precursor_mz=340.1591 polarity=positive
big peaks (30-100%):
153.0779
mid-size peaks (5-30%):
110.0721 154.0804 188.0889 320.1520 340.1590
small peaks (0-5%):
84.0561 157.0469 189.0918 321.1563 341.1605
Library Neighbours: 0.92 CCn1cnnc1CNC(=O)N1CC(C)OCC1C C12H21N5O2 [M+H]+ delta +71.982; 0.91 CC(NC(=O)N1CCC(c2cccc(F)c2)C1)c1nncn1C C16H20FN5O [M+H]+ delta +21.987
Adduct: [M+H]+
Neutral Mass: 339.1507
Formula: C15H19F2N5O2
Precursor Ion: C15H20F2N5O2+
Fragments: 320.1520 C15H19FN5O2+, 188.0889 C9H12F2NO+, 157.0469 C8H7F2O+
Groups: urea, benzene ring
Smiles: CC(NC(=O)N(C)Cc1cccc(OC(F)F)c1)c1nncn1C
Instrument: Bruker timsTOF Pro 2
Collision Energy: 20 eV
Ccs: 170.7
